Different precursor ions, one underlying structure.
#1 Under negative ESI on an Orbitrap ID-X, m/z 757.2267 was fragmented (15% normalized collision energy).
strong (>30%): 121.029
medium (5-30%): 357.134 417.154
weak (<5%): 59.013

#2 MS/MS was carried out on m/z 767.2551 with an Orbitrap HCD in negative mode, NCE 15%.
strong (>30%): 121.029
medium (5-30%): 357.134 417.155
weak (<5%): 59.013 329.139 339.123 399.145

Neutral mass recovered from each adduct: 722.2573 from 757.2267 as [M+Cl]-, 722.2569 from 767.2551 as [M+HCOO]-.
Which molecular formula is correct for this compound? C38H42O14. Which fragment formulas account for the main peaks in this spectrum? from the [M+HCOO]- precursor, 121.029 C7H5O2-, 59.013 C2H3O2-. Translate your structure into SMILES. C=C1C(OC(=O)c2ccccc2)C(O)C(=O)C(C)(C)C2OC2C(C)C(=O)C2(OC(C)=O)C(C1OC(=O)c1ccccc1)C(OC(C)=O)C(C)(O)C2O. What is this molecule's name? Kansuinine B. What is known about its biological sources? Euphorbia kansui.
